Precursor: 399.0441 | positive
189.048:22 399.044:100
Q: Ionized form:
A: [M+H]+
Q: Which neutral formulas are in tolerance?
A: C17H13F3N2O2S2 (-0.6 ppm), C12H22ClF2O4PS2 (+3.6 ppm), C19H8F2N2O6 (+4.5 ppm); 125 CHNOPSFCl formulas within 5 ppm
Q: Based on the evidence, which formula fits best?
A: C17H13F3N2O2S2
Q: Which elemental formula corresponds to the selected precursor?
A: C17H14F3N2O2S2+
Q: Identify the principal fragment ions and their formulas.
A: 189.048 C10H9N2S+
Q: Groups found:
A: sulfonamide, benzene ring, pyridine, thiophene, trifluoromethyl
Q: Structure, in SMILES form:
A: O=S(=O)(NCc1ccnc(-c2ccsc2)c1)c1ccccc1C(F)(F)F
Q: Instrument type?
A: Orbitrap ID-X
Q: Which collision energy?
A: 20% (normalized)
